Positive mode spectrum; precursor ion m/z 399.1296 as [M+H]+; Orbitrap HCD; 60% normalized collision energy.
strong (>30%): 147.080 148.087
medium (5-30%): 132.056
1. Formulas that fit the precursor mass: C17H20F2N4O3S (-0.2 ppm), C20H16F6N2 (+1.4 ppm), C11H23Cl2F3N6O2 (+2.9 ppm); 85 CHNOPSFCl formulas within 5 ppm
2. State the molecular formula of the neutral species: C17H20F2N4O3S
3. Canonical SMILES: C1c2c(nc(CNC(=O)CC)n2C)CCN1S(=O)(=O)c1ccc(F)cc1F
4. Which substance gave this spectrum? N-{[5-(2,4-DIFLUOROBENZENESULFONYL)-3-METHYL-3H,4H,5H,6H,7H-IMIDAZO[4,5-C]PYRIDIN-2-YL]METHYL}PROPANAMIDE
